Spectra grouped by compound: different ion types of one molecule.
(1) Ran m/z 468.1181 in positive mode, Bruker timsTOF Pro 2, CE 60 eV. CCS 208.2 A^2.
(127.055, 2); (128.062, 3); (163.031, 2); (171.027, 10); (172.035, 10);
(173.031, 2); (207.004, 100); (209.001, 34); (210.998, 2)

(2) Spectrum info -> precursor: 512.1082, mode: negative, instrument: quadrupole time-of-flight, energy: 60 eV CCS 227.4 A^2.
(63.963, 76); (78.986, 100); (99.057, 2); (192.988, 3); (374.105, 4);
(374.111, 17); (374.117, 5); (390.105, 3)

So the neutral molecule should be 467.1108 from 468.1181 as [M+H]+; 467.1100 from 512.1082 as [M+HCOO]-.
FORMULA: C21H26ClN3O3S2
FRAGMENTS: from the [M+H]+ precursor, 172.035 C11H8S+; 171.027 C11H7S+
SMILES: O=C(CN1CCN(Cc2ccc(-c3ccccc3Cl)s2)CC1)NC1CCS(=O)(=O)C1
